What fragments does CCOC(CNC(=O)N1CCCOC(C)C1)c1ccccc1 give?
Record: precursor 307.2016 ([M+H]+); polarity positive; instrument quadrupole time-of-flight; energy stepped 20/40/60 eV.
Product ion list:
mass: 72.081 84.045 86.061 98.097 114.092 116.107 142.087 261.160
Intensity: 0.12 0.27 0.07 0.08 0.17 0.93 0.93 1.00
ann: [C4H10N+] [C4H6NO+] [C4H8NO+] [C6H12N+] [C6H12NO+] [C6H14NO+] [C7H12NO2+] [C15H21N2O2+]
